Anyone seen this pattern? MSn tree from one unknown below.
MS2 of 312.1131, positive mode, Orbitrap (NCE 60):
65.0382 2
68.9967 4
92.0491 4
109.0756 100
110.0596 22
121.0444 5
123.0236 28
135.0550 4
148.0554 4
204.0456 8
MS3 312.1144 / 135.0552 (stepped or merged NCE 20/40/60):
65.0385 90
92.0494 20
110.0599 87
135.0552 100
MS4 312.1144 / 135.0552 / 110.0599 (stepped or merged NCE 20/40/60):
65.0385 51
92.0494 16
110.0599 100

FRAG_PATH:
C17H15FN3O2+, minus C10H8FNO gives C7H7N2O+
Identify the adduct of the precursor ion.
[M+H]+
Which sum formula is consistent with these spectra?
C17H14FN3O2
Translate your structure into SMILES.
Cc1cccnc1NC(=O)Cc1cc(-c2ccccc2F)on1
